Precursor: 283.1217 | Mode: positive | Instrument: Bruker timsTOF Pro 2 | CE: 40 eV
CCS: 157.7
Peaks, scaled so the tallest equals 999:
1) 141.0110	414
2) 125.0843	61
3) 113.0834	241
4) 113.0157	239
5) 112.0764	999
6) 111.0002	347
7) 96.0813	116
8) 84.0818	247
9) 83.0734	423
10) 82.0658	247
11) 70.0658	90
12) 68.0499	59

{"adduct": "[M+H]+", "formula": "C14H19ClN2O2", "smiles": "CNCC1CCN(C(=O)COc2ccc(Cl)cc2)C1"}
